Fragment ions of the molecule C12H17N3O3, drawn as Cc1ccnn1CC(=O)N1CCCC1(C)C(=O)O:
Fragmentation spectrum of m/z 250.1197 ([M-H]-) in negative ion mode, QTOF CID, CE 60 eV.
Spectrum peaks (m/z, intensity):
81.045[7%] "C4H5N2-", 82.065[5%] "C5H8N-", 93.045[21%] "C5H5N2-", 121.039[2%] "C6H5N2O-", 128.071[100%] "C6H10NO2-"
